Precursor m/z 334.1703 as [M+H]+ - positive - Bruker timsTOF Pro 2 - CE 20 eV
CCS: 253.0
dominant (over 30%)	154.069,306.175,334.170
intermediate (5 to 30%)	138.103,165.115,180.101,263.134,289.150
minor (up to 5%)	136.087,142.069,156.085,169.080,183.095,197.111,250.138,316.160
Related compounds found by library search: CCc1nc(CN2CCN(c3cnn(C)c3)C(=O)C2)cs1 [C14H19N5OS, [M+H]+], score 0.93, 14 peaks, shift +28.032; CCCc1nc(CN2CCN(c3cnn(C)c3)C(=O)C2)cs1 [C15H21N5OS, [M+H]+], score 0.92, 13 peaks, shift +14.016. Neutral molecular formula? C16H23N5OS. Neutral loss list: H2O (water) to 316.160, CO (carbon monoxide) to 306.175, CH3NO (formamide (or NH3 + CO)) to 289.150. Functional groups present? lactam, tertiary amine, piperazine, pyrazole, thiazole. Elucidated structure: CCCCc1nc(CN2CCN(c3cnn(C)c3)C(=O)C2)cs1.
